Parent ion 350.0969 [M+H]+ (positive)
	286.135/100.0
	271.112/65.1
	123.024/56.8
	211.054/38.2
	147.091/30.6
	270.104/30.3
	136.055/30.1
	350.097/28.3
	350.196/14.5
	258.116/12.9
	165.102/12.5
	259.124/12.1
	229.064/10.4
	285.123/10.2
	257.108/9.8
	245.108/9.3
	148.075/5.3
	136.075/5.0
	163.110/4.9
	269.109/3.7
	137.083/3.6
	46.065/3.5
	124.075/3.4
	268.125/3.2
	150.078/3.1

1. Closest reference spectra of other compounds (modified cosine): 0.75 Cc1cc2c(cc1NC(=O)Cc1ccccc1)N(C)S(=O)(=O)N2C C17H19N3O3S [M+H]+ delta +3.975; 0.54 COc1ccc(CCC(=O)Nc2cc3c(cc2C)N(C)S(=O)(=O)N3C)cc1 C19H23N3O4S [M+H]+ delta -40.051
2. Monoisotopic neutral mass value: 349.0896
3. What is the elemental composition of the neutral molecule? C16H16FN3O3S
4. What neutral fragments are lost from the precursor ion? O2S (sulfur dioxide) to 286.135
5. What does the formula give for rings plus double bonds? 10
6. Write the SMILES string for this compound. Cc1cc2c(cc1NC(=O)c1cccc(F)c1)N(C)S(=O)(=O)N2C
7. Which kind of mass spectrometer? Orbitrap ID-X
8. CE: 30% (normalized)
